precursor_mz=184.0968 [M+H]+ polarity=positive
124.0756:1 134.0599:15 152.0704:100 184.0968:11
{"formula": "C9H13NO3", "fragments": "152.0704 C8H10NO2+; 134.0599 C8H8NO+", "class": "Pyridines and derivatives", "np_class": "Alkaloids / Nicotinic acid alkaloids / Pyridine alkaloids", "smiles": "Cc1ncc(CO)c(COC)c1O", "name": "Ginkgotoxin", "reported_from": "Ginkgo biloba", "instrument": "Orbitrap ID-X", "collision_energy": "NCE 20%"}
